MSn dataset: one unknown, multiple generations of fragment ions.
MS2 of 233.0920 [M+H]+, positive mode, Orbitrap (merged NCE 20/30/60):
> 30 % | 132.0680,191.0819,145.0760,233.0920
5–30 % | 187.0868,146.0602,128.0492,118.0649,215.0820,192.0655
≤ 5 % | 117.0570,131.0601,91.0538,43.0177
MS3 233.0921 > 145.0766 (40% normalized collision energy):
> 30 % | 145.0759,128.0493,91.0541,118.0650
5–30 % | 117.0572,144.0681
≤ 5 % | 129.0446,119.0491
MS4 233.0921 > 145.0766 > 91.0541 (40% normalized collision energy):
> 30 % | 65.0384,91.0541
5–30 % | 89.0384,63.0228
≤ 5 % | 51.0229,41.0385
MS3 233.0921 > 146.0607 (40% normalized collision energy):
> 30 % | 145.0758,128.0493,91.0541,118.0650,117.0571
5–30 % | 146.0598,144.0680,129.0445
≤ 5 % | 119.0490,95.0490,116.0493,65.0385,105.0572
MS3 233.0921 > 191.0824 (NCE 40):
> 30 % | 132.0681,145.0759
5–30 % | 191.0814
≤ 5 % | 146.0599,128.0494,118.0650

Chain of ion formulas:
C12H13N2O3+ -(C3H4O3)-> C9H9N2+ -(C2H2N2)-> C7H7+
C12H13N2O3+ -(C3H5NO2)-> C9H8NO+
C12H13N2O3+ -(C2H2O)-> C10H11N2O2+
formula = C12H12N2O3
smiles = CC(=O)Nc1cccc2c1ccn2CC(=O)O
